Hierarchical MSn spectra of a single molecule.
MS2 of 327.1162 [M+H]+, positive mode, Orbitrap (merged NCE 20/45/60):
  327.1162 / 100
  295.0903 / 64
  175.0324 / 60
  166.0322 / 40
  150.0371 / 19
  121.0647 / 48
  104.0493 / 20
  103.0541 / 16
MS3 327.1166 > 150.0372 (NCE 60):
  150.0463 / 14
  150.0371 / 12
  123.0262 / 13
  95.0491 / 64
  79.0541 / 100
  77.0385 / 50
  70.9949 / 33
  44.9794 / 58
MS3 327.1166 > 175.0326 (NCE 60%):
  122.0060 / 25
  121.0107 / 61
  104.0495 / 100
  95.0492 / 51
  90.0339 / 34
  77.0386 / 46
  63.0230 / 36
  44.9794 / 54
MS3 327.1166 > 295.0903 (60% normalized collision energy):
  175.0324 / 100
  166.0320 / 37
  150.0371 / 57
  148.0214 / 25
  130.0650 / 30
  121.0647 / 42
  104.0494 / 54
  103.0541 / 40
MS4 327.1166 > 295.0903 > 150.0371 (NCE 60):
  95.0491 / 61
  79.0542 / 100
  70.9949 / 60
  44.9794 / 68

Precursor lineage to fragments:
C18H19N2O2S+ -(C9H12O2)-> C9H7N2S+
C18H19N2O2S+ -(CH4O)-> C17H15N2OS+
Question: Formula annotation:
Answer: C18H18N2O2S
Question: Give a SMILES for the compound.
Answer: COCCc1ccc(Oc2ncnc3sc4c(c23)CCC4)cc1
